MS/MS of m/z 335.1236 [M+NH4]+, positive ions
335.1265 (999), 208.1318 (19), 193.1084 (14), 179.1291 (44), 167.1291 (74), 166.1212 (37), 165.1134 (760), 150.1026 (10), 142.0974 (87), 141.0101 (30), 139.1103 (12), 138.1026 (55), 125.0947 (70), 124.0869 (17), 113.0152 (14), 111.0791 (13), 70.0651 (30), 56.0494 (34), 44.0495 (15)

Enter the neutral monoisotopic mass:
317.0908
Which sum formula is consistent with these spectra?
C17H19NOS2
MS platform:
Orbitrap ID-X
Energy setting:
merged NCE 20/45/60
